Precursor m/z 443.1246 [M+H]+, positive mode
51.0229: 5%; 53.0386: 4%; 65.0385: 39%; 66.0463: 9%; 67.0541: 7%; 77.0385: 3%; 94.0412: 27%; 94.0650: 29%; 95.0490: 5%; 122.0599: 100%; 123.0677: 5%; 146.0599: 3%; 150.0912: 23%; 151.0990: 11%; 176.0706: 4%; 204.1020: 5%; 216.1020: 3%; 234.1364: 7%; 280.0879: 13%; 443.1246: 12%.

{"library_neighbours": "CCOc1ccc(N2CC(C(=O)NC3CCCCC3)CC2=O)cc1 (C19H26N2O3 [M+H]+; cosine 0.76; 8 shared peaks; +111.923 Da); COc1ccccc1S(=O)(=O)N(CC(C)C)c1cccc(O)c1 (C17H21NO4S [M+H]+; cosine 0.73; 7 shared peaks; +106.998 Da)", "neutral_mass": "442.1174", "formula": "C20H21F3N2O4S", "smiles": "CCOc1ccc(N2CC(CNS(=O)(=O)c3ccccc3C(F)(F)F)CC2=O)cc1", "instrument": "Orbitrap ID-X, MSn scans merged into one pseudo-MS2", "collision_energy": "merged NCE 20/40/45/60"}
